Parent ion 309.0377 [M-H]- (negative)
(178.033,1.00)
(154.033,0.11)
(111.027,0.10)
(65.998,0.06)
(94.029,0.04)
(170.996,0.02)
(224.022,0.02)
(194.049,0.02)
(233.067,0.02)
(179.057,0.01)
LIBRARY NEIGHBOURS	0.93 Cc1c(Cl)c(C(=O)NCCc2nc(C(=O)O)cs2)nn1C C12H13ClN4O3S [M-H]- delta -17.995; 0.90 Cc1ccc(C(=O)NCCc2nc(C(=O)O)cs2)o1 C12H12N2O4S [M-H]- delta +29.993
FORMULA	C13H14N2O3S2
FRAGMENTS	154.033 C7H8NOS-, 111.027 C6H7S-
SMILES	CCc1ccc(C(=O)NCCc2nc(C(=O)O)cs2)s1
NAME	2-{2-[(5-ethylthiophen-2-yl)formamido]ethyl}-1,3-thiazole-4-carboxylic acid
INSTRUMENT	Bruker timsTOF Pro 2
COLLISION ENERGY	40 eV
CCS	195.9
